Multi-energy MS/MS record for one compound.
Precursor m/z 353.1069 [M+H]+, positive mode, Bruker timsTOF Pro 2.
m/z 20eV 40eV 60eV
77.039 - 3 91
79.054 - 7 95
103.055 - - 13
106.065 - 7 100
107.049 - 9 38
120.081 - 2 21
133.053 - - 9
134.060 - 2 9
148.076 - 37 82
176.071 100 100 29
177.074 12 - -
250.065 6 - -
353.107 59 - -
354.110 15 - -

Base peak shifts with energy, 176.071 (C10H10NO2+) first, then 106.065 (C7H8N+) at the top of the ramp.
Fragment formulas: 176.071 C10H10NO2+, 148.076 C9H10NO+, 120.081 C8H10N+, 106.065 C7H8N+, 103.055 C8H7+, 79.054 C6H7+, 77.039 C6H5+
Proposed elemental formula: C18H16N4O2S
In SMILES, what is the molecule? O=C(Nc1nc(-c2ccccc2)ns1)c1ccc(C)c(NC(C)=O)c1
What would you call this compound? 3-acetamido-4-methyl-N-(3-phenyl-1,2,4-thiadiazol-5-yl)benzamide
